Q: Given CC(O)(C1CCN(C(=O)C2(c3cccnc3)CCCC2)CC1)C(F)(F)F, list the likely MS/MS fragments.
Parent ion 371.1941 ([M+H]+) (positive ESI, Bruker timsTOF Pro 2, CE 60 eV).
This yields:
79.0422 5
91.0548 3
92.0500 5
104.0502 3
106.0657 10
117.0579 3
118.0656 59
119.0734 76
130.0657 3
131.0771 3
132.0811 8
144.0813 9
146.0968 100
148.1122 16
Ion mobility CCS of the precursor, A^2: 183.1
